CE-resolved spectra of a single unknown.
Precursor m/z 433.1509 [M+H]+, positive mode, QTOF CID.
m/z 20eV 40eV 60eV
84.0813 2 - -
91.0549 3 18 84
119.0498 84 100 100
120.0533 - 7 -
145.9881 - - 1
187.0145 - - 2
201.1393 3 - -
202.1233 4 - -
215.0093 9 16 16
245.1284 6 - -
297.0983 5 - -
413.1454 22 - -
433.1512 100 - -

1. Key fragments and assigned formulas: 413.1454 C21H22FN4O2S+, 215.0093 C8H5F2N2OS+
2. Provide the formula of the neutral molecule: C21H22F2N4O2S
3. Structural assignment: Cc1ccc(C(=O)N2CCC(NC(=O)c3cc4c(C(F)F)nn(C)c4s3)CC2)cc1
